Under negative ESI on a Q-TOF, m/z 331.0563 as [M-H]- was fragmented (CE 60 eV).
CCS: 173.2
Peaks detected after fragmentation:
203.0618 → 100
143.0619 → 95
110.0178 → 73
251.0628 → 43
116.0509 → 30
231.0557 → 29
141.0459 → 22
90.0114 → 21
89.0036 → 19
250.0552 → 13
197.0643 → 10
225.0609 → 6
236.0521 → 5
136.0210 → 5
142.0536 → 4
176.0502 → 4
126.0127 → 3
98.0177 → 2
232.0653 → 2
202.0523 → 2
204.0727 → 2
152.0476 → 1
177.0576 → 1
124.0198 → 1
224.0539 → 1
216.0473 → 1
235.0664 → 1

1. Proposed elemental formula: C16H13FN2O3S
2. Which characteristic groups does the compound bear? methoxy, aniline nitrogen, sulfonamide, benzene ring, pyridine, aryl fluoride
3. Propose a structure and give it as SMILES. c1cccc2cc(NS(=O)(=O)c3ccc(F)c(OC)c3)cnc12
